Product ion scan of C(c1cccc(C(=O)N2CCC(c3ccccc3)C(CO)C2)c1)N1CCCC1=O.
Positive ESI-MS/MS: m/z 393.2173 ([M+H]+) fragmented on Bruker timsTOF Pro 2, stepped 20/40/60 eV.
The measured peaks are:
<mz>393.2196 375.2081 220.0978 202.0874 174.0925 119.0503 98.0608 91.0551</mz>
<intensity>100 7 4 79 4 53 3 11</intensity>
<label>"C24H29N2O3+" "C24H27N2O2+" "" "C12H12NO2+" "C11H12NO+" "C8H7O+" "C5H8NO+" "C7H7+"</label>
Collision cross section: 195.6
